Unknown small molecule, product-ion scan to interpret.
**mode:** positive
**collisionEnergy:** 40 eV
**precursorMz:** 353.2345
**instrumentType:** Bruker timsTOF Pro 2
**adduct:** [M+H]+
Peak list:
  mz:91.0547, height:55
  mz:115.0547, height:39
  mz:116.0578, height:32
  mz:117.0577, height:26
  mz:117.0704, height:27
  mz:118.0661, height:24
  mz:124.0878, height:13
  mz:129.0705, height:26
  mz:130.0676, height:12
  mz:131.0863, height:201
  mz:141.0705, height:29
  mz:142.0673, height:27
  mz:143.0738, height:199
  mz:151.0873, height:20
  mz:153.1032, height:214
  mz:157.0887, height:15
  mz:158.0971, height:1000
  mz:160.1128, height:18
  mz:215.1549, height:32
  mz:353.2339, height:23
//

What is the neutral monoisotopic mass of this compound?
352.2263
What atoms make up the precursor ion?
C21H29N4O+
Which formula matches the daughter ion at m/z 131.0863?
C10H11+
Are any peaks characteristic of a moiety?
91.0547 = benzyl/tropylium
What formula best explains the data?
C21H28N4O
Structure, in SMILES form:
CCc1nnc(C2CCCN(Cc3ccccc3C(C)(C)C#N)C2C)o1
